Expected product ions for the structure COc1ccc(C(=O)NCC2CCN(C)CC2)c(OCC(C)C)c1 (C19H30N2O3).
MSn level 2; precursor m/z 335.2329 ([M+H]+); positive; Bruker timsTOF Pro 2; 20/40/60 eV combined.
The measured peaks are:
- Dominant, above 30% of base peak: 151.0397 [C8H7O3+],335.2334 [C19H31N2O3+],207.1026 [C12H15O3+]
- Intermediate, 5-30%: 149.0604 [C9H9O2+],95.0497 [C6H7O+],112.1128 [C7H14N+],137.0604 [C8H9O2+],179.1076 [C11H15O2+]
- Minor, below 5%: 121.0655 [C8H9O+],108.0210,189.0917 [C12H13O2+],123.0446 [C7H7O2+]
Ion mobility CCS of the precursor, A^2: 184.8
